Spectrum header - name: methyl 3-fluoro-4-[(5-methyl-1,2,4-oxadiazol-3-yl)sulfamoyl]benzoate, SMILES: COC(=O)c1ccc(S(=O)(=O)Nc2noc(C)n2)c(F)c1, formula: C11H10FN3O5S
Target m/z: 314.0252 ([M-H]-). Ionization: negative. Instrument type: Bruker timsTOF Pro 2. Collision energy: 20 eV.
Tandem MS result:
- ABUNDANT [30-100%]: 216.9977 [C8H6FO4S-]	153.0357 [C8H6FO2-]
- LESS ABUNDANT [5-30%]: 314.0249 [C11H9FN3O5S-]	190.0384	257.0036
- LOW ABUNDANCE [0-5%]: 266.0243 [C10H8N3O4S-]	253.9999	139.0198 [C7H4FO2-]
